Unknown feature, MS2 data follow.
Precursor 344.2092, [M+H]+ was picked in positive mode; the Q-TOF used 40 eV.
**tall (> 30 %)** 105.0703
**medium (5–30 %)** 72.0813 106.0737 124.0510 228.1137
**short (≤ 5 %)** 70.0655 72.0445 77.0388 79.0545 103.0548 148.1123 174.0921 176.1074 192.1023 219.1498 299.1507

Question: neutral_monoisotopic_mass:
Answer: 343.2008
Question: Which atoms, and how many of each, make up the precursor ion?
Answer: C18H26N5O2+
Question: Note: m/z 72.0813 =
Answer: C4H10N+
Question: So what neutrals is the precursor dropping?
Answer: C2H7N (dimethylamine or ethylamine) to 299.1507
Question: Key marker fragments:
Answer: 77.0388 = phenyl
Question: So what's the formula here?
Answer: C18H25N5O2
Question: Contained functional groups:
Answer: amide; tertiary amine; benzene ring; pyrazole
Question: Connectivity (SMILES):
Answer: CN(C)CCN(CCc1ccccc1)C(=O)C(=O)Nc1ccn(C)n1
